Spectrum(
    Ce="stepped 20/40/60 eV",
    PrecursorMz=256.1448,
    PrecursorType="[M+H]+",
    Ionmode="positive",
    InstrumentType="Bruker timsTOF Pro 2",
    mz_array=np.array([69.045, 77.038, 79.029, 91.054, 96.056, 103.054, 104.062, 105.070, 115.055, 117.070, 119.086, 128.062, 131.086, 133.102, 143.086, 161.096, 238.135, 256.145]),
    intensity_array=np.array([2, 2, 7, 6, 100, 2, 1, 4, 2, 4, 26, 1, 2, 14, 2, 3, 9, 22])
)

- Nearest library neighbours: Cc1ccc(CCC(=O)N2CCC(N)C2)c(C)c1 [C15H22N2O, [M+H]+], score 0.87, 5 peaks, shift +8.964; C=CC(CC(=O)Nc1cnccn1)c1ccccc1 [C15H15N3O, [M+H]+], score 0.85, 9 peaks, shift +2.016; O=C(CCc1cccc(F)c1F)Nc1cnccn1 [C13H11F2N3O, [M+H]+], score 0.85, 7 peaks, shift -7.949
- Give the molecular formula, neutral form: C15H17N3O
- Precursor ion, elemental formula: C15H18N3O+
- Note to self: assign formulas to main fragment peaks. 238.135 C15H16N3+, 133.102 C10H13+, 119.086 C9H11+, 117.070 C9H9+, 105.070 C8H9+, 96.056 C4H6N3+, 91.054 C7H7+, 79.029 C4H3N2+
- What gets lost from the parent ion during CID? H2O (water) to 238.135
- Telltale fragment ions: 91.054 = benzyl/tropylium
- Unsaturation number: 9
- Can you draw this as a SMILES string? Cc1cc(C)cc(CCC(=O)Nc2cnccn2)c1
- Exam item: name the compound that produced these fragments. 3-(3,5-dimethylphenyl)-N-(pyrazin-2-yl)propanamide
